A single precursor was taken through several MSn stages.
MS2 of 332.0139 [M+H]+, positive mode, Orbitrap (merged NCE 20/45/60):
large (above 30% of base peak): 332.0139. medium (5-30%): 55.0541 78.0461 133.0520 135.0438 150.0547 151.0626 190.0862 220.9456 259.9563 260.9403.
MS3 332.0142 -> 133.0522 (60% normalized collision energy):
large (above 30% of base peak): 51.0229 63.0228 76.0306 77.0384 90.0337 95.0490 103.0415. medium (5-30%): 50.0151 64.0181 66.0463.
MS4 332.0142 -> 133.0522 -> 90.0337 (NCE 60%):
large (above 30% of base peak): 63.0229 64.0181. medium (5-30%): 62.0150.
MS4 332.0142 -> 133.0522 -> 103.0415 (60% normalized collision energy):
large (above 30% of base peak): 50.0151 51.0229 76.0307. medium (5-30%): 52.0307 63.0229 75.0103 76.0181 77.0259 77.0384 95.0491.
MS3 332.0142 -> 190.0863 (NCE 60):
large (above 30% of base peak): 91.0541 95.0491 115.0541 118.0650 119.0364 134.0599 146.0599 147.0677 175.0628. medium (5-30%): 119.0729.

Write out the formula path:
C12H15INO2+ -(C4H8IO)-> C8H7NO+ -(C2H3O)-> C6H4N+
C12H15INO2+ -(C4H8IO)-> C8H7NO+ -(CH2O)-> C7H5N+
C12H15INO2+ -(CH3I)-> C11H12NO2+
Q: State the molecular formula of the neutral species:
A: C12H14INO2
Q: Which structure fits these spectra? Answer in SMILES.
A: COc1cccc(C2=NC(C)(C)CO2)c1I
